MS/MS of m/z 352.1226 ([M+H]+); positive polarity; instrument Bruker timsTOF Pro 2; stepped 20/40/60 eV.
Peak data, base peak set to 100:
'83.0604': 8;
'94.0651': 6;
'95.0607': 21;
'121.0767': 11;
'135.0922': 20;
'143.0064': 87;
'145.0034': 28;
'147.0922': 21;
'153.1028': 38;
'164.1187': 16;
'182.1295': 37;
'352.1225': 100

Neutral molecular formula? C17H19ClFN3O2. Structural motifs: amide, alcohol, benzene ring, pyrrolidine, pyrazole, aryl fluoride, aryl chloride. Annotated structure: Cn1cc(C2CN(C(=O)Cc3ccc(F)cc3Cl)CC2CO)cn1.
